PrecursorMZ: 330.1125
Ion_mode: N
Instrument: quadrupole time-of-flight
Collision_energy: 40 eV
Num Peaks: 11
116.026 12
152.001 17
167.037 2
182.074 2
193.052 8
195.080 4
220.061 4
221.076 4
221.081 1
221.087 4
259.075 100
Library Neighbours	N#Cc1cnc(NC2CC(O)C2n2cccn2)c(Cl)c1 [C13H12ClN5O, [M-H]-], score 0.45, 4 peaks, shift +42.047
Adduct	[M-H]-
Neutral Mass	331.1200
Candidate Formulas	C16H18ClN5O (-0.6 ppm), C8H20Cl2FN9 (-1.5 ppm), C10H22FN3O6S (-4.7 ppm), C14H17N7OS (-5.3 ppm), C15H23Cl2N3O (-6.2 ppm); 57 CHNOPSFCl formulas within 10 ppm
Formula	C16H18ClN5O
Fragments	259.075 C13H12ClN4-; 152.001 C6H3ClN3-; 116.026 C6H2N3-
Groups	nitrile, pyridine, aryl chloride
Smiles	CCc1nnc(CC2CCC(Nc3ncc(C#N)cc3Cl)C2)o1
Name	5-chloro-6-{[(1S,3R)-3-[(5-ethyl-1,3,4-oxadiazol-2-yl)methyl]cyclopentyl]amino}pyridine-3-carbonitrile
